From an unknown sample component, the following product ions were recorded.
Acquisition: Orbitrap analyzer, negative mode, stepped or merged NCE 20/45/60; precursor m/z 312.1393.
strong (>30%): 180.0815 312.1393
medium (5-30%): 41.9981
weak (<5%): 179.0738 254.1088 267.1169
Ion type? [M-H]-. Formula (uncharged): C22H19NO. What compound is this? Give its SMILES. O=C(CCc1ccccc1)Nc1ccc2c(c1)Cc1ccccc1-2.
